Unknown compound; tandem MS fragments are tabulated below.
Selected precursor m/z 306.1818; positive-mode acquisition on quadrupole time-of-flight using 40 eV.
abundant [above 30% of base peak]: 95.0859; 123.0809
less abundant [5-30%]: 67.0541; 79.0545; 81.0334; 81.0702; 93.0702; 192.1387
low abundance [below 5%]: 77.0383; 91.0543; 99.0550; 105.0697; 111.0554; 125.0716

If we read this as [M+H]+, the neutral should be 306.1818 - 1.0073 = 305.1745 Da.
16 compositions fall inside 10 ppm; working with C16H23N3O3 (+1.9 ppm; RDBE 7).
Product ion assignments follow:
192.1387 C12H18NO+, loss of C4H6N2O2
123.0809 C8H11O+, loss of C8H13N3O2
95.0859 C7H11+, loss of C9H13N3O3
79.0545 C6H7+, loss of C10H17N3O3
67.0541 C5H7+, loss of C11H17N3O3
Annotated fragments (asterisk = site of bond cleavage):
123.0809 *C(=O)C=C1CCCCC1
95.0859 *C=C1CCCCC1
Taken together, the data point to c1c(OC2COCC2NC(=O)C=C2CCCCC2)cnn1C (C16H23N3O3).
